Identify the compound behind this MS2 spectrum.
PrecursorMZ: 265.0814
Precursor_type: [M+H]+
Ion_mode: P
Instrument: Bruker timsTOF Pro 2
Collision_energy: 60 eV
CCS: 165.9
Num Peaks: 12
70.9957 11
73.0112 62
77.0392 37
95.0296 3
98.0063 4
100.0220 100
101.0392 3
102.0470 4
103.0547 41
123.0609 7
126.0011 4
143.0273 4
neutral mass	264.0733
formula	C13H13FN2OS
rdbe	8
groups	amide, benzene ring, thiazole, aryl fluoride
smiles	n1csc(C(=O)NC(C)c2ccc(F)cc2)c1C
